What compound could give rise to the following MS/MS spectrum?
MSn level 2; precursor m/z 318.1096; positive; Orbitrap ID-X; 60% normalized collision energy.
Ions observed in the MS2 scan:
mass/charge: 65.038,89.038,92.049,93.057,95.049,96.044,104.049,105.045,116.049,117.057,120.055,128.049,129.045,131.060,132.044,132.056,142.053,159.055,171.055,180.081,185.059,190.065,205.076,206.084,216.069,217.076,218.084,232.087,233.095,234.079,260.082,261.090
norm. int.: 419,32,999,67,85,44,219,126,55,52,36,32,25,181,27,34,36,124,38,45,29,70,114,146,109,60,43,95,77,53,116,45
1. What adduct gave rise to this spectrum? [M+H]+
2. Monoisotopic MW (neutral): 317.1025
3. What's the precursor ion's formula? C16H12N7O+
4. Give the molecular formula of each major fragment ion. 105.045 C6H5N2+
5. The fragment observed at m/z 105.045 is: C6H5N2+
6. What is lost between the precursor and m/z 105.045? C10H7N5O
7. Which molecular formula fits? C16H11N7O
8. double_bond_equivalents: 15
9. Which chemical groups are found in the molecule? benzene ring; pyridine; pyrazole
10. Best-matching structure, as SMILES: c1ncccc1C=Nn1nnc2c(cnn2-c2ccccc2)c1=O
11. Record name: 7-phenyl-3-[(3-pyridinylmethylene)amino]-3,7-dihydro-4H-pyrazolo[3,4-d][1,2,3]triazin-4-one
